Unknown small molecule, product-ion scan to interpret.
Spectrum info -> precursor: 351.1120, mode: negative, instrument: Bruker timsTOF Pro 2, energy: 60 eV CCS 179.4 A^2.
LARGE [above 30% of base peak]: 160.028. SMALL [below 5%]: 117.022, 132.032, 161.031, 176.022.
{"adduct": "[M-H]-", "formula": "C15H20N4O4S", "smiles": "CC1CCCN(S(=O)(=O)c2ccc3[nH]c(=O)[nH]c(=O)c3c2)C1CN"}
